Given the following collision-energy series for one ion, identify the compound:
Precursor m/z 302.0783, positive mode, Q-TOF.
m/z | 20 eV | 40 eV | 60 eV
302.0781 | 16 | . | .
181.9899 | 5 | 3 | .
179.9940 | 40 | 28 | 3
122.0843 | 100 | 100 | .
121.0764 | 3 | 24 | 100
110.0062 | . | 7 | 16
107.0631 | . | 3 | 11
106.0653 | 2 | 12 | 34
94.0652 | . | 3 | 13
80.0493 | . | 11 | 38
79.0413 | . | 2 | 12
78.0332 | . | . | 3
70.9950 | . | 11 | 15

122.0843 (C7H10N2+) is most intense at low collision energy but is overtaken by 121.0764 (C7H9N2+) at high collision energy.
ADDUCT: [M+H]+
FRAGMENTS: 179.9940 C8H6NS2+, 122.0843 C7H10N2+, 121.0764 C7H9N2+, 106.0653 C7H8N+, 94.0652 C6H8N+, 80.0493 C5H6N+, 79.0413 C5H5N+
FORMULA: C15H15N3S2
SMILES: c1(C(C)NCc2csc(-c3cccs3)n2)ccncc1
NAME: [1-(pyridin-4-yl)ethyl]({[2-(thiophen-2-yl)-1,3-thiazol-4-yl]methyl})amine
